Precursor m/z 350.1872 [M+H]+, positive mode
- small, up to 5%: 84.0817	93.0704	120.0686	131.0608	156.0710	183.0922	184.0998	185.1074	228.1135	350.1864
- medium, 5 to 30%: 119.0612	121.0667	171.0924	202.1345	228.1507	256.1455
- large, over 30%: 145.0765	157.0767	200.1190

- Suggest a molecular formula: C21H23N3O2
- Write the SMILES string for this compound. CC(Oc1ccccc1)C(=O)N1CCC(c2c[nH]c3ncccc23)CC1
- Instrument: Bruker timsTOF Pro 2
- Energy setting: 40 eV
- CCS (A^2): 184.3
